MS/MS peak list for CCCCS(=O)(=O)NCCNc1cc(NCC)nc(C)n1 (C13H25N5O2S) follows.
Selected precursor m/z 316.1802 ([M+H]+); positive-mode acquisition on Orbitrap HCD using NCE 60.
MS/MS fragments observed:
{165.1135, 1.00} C8H13N4+
{44.0493, 0.60} C2H6N+
{137.0944, 0.59} C7H11N3+
{138.0897, 0.55} C6H10N4+
{179.1290, 0.52} C9H15N4+
{137.0820, 0.51} C6H9N4+
{110.0707, 0.46} C5H8N3+
